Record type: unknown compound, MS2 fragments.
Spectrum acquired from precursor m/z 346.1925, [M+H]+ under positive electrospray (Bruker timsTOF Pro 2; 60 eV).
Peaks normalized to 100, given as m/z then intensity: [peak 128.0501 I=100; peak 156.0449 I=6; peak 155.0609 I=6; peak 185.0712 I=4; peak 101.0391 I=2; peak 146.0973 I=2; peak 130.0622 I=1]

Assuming [M+H]+, what neutral mass results? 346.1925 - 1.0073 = 345.1852 Da.
Note: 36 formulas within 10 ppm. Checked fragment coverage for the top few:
C19H24FN3O2 -0.1 ppm, 100%
C20H28NO2P -1.6 ppm, 90%
C22H23N3O +3.2 ppm, 99%
C19H27N3OS -6.5 ppm, 99%
C15H20FN9 +7.7 ppm, 94%
Fragment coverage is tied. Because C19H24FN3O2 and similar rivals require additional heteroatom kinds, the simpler C22H23N3O is chosen (+3.2 ppm; RDBE 13).
Taking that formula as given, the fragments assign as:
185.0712 C11H9N2O+, loss of C11H15N
156.0449 C10H6NO+, loss of C12H18N2
155.0609 C10H7N2+, loss of C12H17NO
128.0501 C9H6N+, loss of C13H18N2O
The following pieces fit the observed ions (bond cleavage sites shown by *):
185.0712 *CNC(=O)c1ccc2ccccc2n1
156.0449 *C(=O)c1ccc2ccccc2n1
128.0501 *c1ccc2ccccc2n1
The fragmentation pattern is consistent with O=C(NCCCN1CCc2ccccc2C1)c1ccc2ccccc2n1, formula C22H23N3O.
